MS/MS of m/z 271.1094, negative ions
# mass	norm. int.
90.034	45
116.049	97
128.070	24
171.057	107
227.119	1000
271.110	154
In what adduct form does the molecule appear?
[M-H]-
Formulas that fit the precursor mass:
C15H16N2O3 (+2.1 ppm), C7H20N4O5S (+4.5 ppm), C9H18F2N2O5 (-6.3 ppm), C13H13FN6 (-7.0 ppm); 27 CHNOPSFCl formulas within 10 ppm
Formula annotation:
C15H16N2O3
Write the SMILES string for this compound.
O=C(O)CC1CCCN1C(=O)c1ccc2[nH]ccc2c1
Which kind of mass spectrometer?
Bruker timsTOF Pro 2
Collision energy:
stepped 20/40/60 eV
CCS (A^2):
173.9
